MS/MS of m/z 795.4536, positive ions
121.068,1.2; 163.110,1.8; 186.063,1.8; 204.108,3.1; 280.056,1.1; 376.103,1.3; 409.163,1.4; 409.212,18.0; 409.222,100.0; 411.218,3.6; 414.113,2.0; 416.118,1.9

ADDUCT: [2M+Na]+
FORMULA: C21H30N4O3
SMILES: CCCOc1ccc(CNC(=O)N2CCOC(C)(c3cnn(C)c3)C2)c(C)c1
INSTRUMENT: Bruker timsTOF Pro 2
COLLISION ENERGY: 60 eV
CCS: 276.6
